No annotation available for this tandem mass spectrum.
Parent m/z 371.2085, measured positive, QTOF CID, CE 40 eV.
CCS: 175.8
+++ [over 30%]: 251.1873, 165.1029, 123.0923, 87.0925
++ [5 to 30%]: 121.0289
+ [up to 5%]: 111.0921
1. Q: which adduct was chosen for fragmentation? [M+H]+
2. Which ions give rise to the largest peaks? 251.1873 C13H23N4O+; 165.1029 C9H13N2O+; 123.0923 C7H11N2+
3. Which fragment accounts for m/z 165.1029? C9H13N2O+
4. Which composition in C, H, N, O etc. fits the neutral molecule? C20H26N4O3
5. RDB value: 10
6. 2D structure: Cc1nn(C)c(C)c1CCC(=O)N1CCN(C(=O)c2ccccc2O)CC1
